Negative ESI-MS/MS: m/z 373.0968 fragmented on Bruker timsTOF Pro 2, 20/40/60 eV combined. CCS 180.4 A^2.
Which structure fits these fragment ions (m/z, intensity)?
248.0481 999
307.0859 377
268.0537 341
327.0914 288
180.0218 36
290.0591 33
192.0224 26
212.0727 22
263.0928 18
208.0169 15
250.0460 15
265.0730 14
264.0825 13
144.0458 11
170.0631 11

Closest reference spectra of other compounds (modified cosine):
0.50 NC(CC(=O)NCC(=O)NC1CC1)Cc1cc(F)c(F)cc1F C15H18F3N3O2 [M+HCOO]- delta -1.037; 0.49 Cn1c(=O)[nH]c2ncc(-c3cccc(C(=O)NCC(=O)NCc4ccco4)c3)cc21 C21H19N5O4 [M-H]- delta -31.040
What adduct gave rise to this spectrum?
[M+HCOO]-
Q: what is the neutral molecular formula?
C15H18ClFN2O3
Which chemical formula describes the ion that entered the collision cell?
C16H19ClFN2O5-
Annotated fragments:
327.0914 C15H17ClFN2O3-, 307.0859 C15H16ClN2O3-, 290.0591 C15H13ClNO3-, 248.0481 C13H11ClNO2-, 180.0218 C9H7ClNO-
Write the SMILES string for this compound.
C(C(N)=O)C1(O)CCCN(C(=O)c2ccc(C)c(Cl)c2F)C1
